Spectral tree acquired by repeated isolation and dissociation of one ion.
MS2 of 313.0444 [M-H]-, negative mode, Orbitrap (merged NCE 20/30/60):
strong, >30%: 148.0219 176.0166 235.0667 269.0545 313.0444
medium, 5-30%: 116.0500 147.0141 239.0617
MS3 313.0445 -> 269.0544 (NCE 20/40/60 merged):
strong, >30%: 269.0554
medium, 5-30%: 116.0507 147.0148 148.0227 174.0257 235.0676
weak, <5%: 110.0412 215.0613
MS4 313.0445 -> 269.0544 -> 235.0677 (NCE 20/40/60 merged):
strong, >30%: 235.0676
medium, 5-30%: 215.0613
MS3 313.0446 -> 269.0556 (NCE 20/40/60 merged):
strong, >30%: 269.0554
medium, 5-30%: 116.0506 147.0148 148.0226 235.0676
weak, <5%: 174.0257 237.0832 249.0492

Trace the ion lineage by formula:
C16H10FN2O2S- -(CO2)-> C15H10FN2S- -(H2S)-> C15H8FN2-
Q: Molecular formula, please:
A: C16H11FN2O2S
Q: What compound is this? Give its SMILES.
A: O=C1CSC2(C(=O)Nc3ccccc32)N1c1cccc(F)c1
Q: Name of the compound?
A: 3'-(3-fluorophenyl)-1,3-dihydrospiro(2H-indole-3,2'-[1,3]thiazolidine)-2,4'-dione
